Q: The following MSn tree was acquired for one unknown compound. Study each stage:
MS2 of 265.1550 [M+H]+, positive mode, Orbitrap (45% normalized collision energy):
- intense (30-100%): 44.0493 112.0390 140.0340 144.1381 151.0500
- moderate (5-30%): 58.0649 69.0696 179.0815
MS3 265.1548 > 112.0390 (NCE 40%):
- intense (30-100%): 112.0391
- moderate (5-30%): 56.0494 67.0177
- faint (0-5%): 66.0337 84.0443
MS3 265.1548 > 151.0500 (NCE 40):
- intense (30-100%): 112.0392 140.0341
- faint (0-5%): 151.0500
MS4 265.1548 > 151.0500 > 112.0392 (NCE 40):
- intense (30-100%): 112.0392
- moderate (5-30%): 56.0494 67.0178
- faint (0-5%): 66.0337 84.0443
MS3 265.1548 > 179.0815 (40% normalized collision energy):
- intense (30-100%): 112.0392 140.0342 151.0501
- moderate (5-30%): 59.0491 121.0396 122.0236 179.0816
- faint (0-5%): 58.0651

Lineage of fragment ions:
C14H21N2O3+ -(C9H15NO)-> C5H6NO2+
C14H21N2O3+ -(C7H14O)-> C7H7N2O2+ -(C2HN)-> C5H6NO2+
C14H21N2O3+ -(C5H10O)-> C9H11N2O2+
Q: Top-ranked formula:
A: C14H20N2O3
Q: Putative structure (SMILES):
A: CC(C)C1CN(C(=O)c2ncccc2O)CCCO1
